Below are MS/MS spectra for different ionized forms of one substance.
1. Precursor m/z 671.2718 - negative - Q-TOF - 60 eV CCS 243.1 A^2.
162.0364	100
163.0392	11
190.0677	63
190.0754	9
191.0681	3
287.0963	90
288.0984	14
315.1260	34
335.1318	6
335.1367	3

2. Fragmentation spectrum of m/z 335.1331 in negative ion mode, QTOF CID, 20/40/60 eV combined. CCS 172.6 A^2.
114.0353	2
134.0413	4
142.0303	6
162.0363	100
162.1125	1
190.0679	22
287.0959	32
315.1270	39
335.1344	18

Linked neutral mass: 336.1395 from 671.2718 as [2M-H]-, 336.1404 from 335.1331 as [M-H]-
FORMULA: C16H18F2N4O2
FRAGMENTS: from the [2M-H]- precursor, 315.1260 C16H16FN4O2-, 190.0677 C11H9FNO-, 162.0364 C9H5FNO-
SMILES: O=C(NCCCc1nc(=O)[nH][nH]1)C1(c2ccc(F)cc2F)CCC1
